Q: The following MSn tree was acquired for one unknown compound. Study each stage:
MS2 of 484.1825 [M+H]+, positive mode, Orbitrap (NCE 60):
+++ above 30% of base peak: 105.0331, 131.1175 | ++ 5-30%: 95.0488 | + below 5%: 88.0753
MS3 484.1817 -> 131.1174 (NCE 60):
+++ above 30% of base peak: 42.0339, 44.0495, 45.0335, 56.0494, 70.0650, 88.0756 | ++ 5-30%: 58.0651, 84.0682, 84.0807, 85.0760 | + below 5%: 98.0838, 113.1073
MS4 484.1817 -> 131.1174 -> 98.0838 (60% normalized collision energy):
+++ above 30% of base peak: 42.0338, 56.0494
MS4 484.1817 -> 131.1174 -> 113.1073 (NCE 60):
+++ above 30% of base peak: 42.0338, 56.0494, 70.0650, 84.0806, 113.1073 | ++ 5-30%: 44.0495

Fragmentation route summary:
C26H31ClN3O2S+ -(C20H16ClNOS)-> C6H15N2O+ -(CH5O)-> C5H10N2+
C26H31ClN3O2S+ -(C20H16ClNOS)-> C6H15N2O+ -(H2O)-> C6H13N2+
FORMULA	C26H30ClN3O2S
SMILES	CCc1cc(C(c2ccc(Cl)cc2)N2CCN(CCO)CC2)c(NC(=O)c2ccccc2)s1
